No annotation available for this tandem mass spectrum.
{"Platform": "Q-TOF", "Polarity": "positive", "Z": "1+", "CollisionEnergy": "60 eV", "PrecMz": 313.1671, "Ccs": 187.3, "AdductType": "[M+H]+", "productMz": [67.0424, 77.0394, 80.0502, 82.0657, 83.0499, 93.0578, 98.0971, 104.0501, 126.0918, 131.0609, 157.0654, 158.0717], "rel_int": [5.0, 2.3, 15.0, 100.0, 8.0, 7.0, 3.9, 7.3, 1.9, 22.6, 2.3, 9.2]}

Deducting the [M+H]+ adduct from the precursor gives 313.1671 - 1.0073 = 312.1598 Da.
Tolerance 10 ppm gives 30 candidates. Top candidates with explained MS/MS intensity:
C15H25N2O3P -1.5 ppm, 99%
C10H20N10S +1.6 ppm, 96%
C17H20N4O2 +3.8 ppm, 100%
C12H18F2N8 -7.8 ppm, 96%
C10H17FN10O +8.8 ppm, 100%
Equal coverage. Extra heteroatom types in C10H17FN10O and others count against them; C17H20N4O2 stands (+3.8 ppm, RDBE 10).
Peak-by-peak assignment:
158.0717 C9H8N3+, loss of C8H13NO2
104.0501 C7H6N+, loss of C10H15N3O2
93.0578 C6H7N+, loss of C11H14N3O2
83.0499 C5H7O+, loss of C12H14N4O
82.0657 C5H8N+, loss of C12H13N3O2
80.0502 C5H6N+, loss of C12H15N3O2
67.0424 C4H5N+, loss of C13H16N3O2
Substructures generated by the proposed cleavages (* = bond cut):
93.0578 *Nc1ccc(*)cc1
82.0657 *C1CCNCC1
The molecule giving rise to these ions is O=C(CC1CCNCC1)Nc1ccc(Oc2cnccn2)cc1 (C17H20N4O2).
